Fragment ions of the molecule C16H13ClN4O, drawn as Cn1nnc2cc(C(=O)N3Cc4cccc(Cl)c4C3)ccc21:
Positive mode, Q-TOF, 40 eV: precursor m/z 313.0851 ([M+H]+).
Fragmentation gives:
77.039 26 C6H5+
79.054 12
104.049 32 C7H6N+
106.065 21
117.057 46 C8H7N+
125.015 13 C7H6Cl+
131.061 7
132.044 66 C8H6NO+
132.055 12 C7H6N3+
133.064 91
152.026 15 C8H7ClN+
160.051 15 C8H6N3O+
162.066 100 C8H8N3O+
180.023 32 C9H7ClNO+
187.062 17 C9H7N4O+
199.032 7
234.079 68
249.103 36
313.086 51 C16H14ClN4O+
